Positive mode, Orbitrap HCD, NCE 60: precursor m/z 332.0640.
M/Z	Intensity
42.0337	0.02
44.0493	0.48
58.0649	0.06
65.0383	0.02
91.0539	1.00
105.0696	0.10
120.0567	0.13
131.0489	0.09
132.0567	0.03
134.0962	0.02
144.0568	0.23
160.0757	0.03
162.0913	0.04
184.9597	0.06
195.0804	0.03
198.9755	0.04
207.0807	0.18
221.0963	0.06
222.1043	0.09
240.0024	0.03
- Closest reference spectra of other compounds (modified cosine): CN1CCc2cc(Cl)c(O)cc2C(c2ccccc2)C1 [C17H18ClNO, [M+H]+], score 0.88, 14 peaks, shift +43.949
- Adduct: [M+H]+
- What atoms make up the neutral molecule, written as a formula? C17H18BrNO
- Determine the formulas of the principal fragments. 144.0568 C10H8O+, 91.0539 C7H7+, 44.0493 C2H6N+
- Loss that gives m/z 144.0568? C7H11BrN
- What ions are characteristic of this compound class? 91.0539 = benzyl/tropylium
- Ontology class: Benzazepines
- Which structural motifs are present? phenol, tertiary amine, benzene ring, aryl bromide
- Molecular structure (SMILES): CN1CCc2cc(Br)c(O)cc2C(c2ccccc2)C1
